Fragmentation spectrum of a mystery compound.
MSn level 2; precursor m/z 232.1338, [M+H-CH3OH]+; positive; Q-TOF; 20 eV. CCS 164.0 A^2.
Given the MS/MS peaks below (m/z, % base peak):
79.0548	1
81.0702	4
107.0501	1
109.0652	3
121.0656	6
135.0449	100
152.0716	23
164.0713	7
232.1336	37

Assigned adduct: [M+H-CH3OH]+. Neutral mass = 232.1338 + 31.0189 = 263.1527 Da.
Formula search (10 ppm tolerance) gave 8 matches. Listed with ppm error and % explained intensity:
C8H21N7OS -0.3 ppm, 93%
C15H21NO3 +2.3 ppm, 100%
C10H22ClN5O +5.5 ppm, 98%
C9H22N5O2P +6.2 ppm, 100%
Candidate C15H21NO3 preferred (+2.3 ppm, RDBE 6); candidates such as C9H22N5O2P achieve the same coverage only with more heteroatom kinds.
Proposed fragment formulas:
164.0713 C9H10NO2+, loss of C5H8
152.0716 C8H10NO2+, loss of C6H8
135.0449 C8H7O2+, loss of C6H11N; methylenedioxybenzyl or methoxybenzoyl
81.0702 C6H9+, loss of C8H9NO2
The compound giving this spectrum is 3-methoxy-N-[2-(1-methoxycyclobutyl)ethyl]benzamide, C15H21NO3, SMILES COc1cccc(C(=O)NCCC2(OC)CCC2)c1.
